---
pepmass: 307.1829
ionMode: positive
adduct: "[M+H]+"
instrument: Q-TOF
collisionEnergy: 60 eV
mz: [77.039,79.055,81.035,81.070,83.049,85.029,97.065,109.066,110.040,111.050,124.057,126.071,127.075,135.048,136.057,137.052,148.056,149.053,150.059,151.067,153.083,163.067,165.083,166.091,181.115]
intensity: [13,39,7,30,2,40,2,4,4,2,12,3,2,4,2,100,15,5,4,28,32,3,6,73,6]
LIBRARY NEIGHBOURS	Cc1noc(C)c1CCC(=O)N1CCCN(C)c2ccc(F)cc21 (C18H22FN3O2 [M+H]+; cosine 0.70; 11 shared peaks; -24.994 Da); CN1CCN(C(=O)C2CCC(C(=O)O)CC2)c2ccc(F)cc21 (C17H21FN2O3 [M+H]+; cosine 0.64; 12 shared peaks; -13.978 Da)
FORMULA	C17H23FN2O2
FRAGMENTS	166.091 C9H11FN2+; 153.083 C8H10FN2+; 151.067 C8H8FN2+; 148.056 C9H7FN+; 137.052 C7H6FN2+; 85.029 C4H5O2+; 81.070 C6H9+; 79.055 C6H7+
DIAGNOSTIC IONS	77.039 = phenyl
SMILES	CN1CCCN(C(=O)CCC2CCCO2)c2cc(F)ccc21
NAME	1-(8-fluoro-5-methyl-2,3,4,5-tetrahydro-1H-1,5-benzodiazepin-1-yl)-3-(oxolan-2-yl)propan-1-one
